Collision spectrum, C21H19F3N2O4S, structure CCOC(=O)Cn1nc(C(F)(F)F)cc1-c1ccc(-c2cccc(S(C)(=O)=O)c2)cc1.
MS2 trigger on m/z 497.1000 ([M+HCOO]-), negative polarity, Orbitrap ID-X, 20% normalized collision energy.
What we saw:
pic 44.9978 / 1.00 = CHO2-, pic 405.0516 / 0.77, pic 451.0935 / 0.20 = C21H18F3N2O4S-
